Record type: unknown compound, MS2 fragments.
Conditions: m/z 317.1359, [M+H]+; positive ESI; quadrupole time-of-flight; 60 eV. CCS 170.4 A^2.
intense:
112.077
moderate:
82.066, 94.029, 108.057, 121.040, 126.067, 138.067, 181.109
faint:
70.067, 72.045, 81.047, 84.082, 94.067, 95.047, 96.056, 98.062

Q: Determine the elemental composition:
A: C14H16N6O3
Q: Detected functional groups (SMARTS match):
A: tertiary amine; morpholine; furan
Q: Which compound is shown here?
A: 4-{[3-(furan-3-yl)-1,2,4-oxadiazol-5-yl]methyl}-2-[(1H-1,2,4-triazol-1-yl)methyl]morpholine
Q: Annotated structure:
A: c1ncn(CC2CN(Cc3nc(-c4ccoc4)no3)CCO2)n1
